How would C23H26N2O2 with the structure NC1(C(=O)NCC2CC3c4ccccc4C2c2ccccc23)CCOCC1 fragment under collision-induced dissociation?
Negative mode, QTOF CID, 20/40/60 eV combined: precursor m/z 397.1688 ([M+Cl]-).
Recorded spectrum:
# above 30% of base peak
128.072 [C6H10NO2-]	329.099
# 5-30%
351.127	352.124	83.050 [C5H7O-]
CCS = 200.5
